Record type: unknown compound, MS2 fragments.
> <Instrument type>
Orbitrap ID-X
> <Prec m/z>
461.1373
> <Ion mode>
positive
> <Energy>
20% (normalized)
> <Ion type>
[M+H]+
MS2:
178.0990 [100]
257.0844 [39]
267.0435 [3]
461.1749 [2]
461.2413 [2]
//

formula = C22H24N2O7S
class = Isoindolines
smiles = c1c(C(CS(C)(=O)=O)N2C(=O)c3cccc(NC(C)=O)c3C2=O)ccc(OC)c1OCC
name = Apremilast
